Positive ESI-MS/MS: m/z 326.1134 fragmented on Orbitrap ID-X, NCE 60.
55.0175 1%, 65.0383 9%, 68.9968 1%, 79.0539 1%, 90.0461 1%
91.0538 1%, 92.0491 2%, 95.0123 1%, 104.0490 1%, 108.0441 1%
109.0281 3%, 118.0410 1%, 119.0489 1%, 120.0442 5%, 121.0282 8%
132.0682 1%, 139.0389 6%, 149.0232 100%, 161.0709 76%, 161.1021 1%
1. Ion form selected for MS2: [M+H]+
2. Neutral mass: 325.1063
3. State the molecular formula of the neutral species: C17H15N3O4
4. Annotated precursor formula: C17H16N3O4+
5. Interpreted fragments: 161.0709 C9H9N2O+, 149.0232 C8H5O3+, 121.0282 C7H5O2+, 120.0442 C7H6NO+, 65.0383 C5H5+
6. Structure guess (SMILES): Cn1nc(CNC(=O)c2ccc3c(c2)OCO3)cc1-c1ccco1
